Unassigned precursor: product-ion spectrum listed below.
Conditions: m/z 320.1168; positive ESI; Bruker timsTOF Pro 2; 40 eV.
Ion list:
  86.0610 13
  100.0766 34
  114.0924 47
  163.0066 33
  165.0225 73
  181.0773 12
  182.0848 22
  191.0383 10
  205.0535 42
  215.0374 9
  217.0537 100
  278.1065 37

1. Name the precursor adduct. [M+H]+
2. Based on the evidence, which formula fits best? C16H18ClN3O2
3. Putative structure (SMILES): CC(=O)N1CCOC2CCN(c3ccc(C#N)c(Cl)c3)CC21
